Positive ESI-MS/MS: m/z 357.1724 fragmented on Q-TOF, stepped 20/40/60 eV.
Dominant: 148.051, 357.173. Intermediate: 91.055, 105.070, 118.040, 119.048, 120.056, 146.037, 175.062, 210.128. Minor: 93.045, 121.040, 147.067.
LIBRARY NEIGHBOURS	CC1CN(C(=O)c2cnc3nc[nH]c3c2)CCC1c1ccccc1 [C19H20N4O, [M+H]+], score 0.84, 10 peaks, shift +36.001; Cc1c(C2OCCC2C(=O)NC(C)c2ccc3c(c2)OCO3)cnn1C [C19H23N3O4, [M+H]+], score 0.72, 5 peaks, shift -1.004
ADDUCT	[M+H]+
FORMULA	C22H20N4O
PRECURSOR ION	C22H21N4O+
DIAGNOSTIC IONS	91.055 = benzyl/tropylium
GROUPS	amide, benzene ring, pyridine, imidazole
SMILES	O=C(c1cnc2[nH]cnc2c1)N(CCc1ccccc1)Cc1ccccc1
